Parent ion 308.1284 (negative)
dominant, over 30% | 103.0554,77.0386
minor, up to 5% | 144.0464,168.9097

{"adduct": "[M-H]-", "candidate_formulas": "C11H20F5NO3 (-2.1 ppm), C19H19NO3 (-2.6 ppm), C12H24NO6P (+5.0 ppm), C12H25ClN3O2P (-5.2 ppm), C9H20FN7O2S (-8.6 ppm); 31 CHNOPSFCl formulas within 10 ppm", "formula": "C19H19NO3", "fragments": "103.0554 C8H7-, 77.0386 C6H5-", "smiles": "c1(C(C)(CNC(=O)C2Cc3ccccc32)C(=O)O)ccccc1", "instrument": "Bruker timsTOF Pro 2", "collision_energy": "60 eV", "ccs": "174.1"}
